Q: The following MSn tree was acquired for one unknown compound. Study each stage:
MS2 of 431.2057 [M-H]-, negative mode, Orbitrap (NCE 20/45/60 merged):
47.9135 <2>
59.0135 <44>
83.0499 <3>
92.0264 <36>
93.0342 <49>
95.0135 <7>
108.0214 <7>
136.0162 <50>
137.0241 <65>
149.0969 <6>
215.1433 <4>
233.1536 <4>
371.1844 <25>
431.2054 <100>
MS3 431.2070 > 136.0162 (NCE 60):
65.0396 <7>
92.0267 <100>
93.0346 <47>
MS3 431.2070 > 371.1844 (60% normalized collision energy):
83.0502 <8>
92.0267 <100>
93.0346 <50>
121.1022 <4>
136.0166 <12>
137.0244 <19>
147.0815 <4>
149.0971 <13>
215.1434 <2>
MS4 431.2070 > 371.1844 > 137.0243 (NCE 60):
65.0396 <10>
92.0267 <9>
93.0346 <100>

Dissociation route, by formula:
C24H31O7- -(C17H27O4)-> C7H4O3-
C24H31O7- -(C2H4O2)-> C22H27O5- -(C15H22O2)-> C7H5O3-
{"formula": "C24H32O7", "smiles": "CC(=O)OC1CC(O)(C(C)C)C2C(OC(=O)c3ccc(O)cc3)CC3(C)OC3CC12C"}
